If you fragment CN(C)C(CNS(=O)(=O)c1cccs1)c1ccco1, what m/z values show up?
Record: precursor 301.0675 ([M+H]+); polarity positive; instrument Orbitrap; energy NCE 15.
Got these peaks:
46.065 58 C2H8N+
108.044 9 C6H6NO+
109.052 42 C6H7NO+
146.957 5 C4H3O2S2+
163.021 78
256.009 100 C10H10NO3S2+
301.067 33 C12H17N2O3S2+
